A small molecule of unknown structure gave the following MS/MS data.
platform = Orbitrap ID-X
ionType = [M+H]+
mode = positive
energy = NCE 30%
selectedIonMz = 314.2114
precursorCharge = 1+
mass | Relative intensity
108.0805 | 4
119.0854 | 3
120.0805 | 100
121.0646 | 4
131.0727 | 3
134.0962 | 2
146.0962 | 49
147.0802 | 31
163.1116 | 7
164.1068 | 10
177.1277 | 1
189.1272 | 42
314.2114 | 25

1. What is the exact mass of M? 313.2042
2. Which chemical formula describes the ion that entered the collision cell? C20H28NO2+
3. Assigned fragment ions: 189.1272 C13H17O+, 146.0962 C10H12N+, 120.0805 C8H10N+
4. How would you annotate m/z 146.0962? C10H12N+
5. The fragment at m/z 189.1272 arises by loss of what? C7H11NO
6. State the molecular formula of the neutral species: C20H27NO2
7. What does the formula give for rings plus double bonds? 8
8. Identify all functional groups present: alcohol; aniline nitrogen; benzene ring
9. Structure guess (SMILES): Cc1ccc(NCC(O)COc2cc(C)ccc2C(C)C)cc1
